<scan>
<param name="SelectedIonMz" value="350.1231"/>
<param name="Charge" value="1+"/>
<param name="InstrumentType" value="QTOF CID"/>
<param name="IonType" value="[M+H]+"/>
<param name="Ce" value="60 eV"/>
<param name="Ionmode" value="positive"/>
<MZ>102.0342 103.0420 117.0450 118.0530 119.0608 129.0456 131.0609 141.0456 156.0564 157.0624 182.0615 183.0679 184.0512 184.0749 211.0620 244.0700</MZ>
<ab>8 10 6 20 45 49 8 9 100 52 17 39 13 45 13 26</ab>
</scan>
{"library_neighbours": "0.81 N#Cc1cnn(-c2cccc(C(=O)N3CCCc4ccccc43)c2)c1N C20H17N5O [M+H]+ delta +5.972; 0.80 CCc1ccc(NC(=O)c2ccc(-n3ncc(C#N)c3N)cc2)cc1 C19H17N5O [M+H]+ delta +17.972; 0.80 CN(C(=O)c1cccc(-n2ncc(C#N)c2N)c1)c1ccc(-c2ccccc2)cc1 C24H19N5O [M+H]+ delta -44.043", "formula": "C16H14F3N5O", "fragments": "211.0620 C11H7N4O+, 184.0512 C10H6N3O+", "groups": "amide; nitrile; benzene ring; pyrazole; trifluoromethyl", "smiles": "C=CCN(CC(F)(F)F)C(=O)c1ccc(-n2ncc(C#N)c2N)cc1"}
